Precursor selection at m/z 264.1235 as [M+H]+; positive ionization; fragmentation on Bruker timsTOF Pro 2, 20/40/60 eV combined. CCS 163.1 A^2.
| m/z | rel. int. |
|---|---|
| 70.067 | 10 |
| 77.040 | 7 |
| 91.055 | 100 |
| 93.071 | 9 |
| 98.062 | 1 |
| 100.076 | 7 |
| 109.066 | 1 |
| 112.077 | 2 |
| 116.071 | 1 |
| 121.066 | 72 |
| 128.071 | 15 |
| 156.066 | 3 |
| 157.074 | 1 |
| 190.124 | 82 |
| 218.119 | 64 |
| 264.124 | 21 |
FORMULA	C14H17NO4
SMILES	c1cc(C)cc(OCC(=O)N2CCCC2C(=O)O)c1
NAME	(2R)-1-[2-(3-methylphenoxy)acetyl]pyrrolidine-2-carboxylic acid
